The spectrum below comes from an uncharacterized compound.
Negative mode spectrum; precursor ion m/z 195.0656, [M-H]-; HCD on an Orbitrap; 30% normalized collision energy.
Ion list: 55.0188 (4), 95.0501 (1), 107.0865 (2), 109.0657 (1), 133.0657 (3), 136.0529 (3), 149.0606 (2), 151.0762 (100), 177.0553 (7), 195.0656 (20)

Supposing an [M-H]- ion, M works out to 195.0656 + 1.0073 = 196.0729 Da.
Of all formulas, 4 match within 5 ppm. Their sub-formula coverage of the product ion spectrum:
C5H13ClN4O2 +0.9 ppm, 3%
C8H14F2OS -2.4 ppm, 13%
C11H13FS +3.5 ppm, 2%
C10H12O4 -3.5 ppm, 100%
m/z 151.0762 is explained by C10H12O4 as C9H11O2-; no subformula of C8H14F2OS matches it.
Consensus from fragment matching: C10H12O4 (-3.5 ppm error, RDBE 5).
The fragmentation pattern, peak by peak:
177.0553 C10H9O3-, loss of water (H2O)
151.0762 C9H11O2-, loss of carbon dioxide (CO2)
136.0529 C8H8O2-, loss of C2H3O2
133.0657 C9H9O-, loss of CH2O3
From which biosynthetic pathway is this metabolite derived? Shikimates and Phenylpropanoids; Phenolic acids (C6-C1); Simple phenolic acids
Assigned: 2,4-dihydroxy-3,5,6-trimethylbenzoic acid / C10H12O4 / Cc1c(C)c(C(=O)O)c(O)c(C)c1O
